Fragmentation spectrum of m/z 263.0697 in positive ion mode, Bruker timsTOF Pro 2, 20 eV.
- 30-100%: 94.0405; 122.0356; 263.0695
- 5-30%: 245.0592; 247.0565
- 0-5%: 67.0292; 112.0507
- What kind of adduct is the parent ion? [M+H]+
- Neutral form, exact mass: 262.0621
- Which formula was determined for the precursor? C12H12ClN4O+
- Assign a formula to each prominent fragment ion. 245.0592 C12H10ClN4+, 122.0356 C5H4N3O+, 94.0405 C4H4N3+
- What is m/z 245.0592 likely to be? C12H10ClN4+
- Mass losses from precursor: H2O (water) to 245.0592
- Elemental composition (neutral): C12H11ClN4O
- Ring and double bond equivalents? 9
- Functional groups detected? amide; aniline nitrogen; benzene ring; aryl chloride
- Enter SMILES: Cc1ccc(NC(=O)c2nccnc2N)cc1Cl
- Substance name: 3-amino-N-(3-chloro-4-methylphenyl)pyrazine-2-carboxamide
